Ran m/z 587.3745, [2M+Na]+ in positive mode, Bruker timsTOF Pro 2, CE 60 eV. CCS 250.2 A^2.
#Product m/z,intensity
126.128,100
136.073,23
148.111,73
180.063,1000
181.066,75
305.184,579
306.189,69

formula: C15H26N2O3
fragments: 305.184 C15H26N2NaO3+, 180.063 C7H11NNaO3+, 126.128 C8H16N+
groups: carboxylic acid; urea; piperidine
smiles: CC(C)C(CNC(=O)N1CCC(C2CC2)CC1)C(=O)O
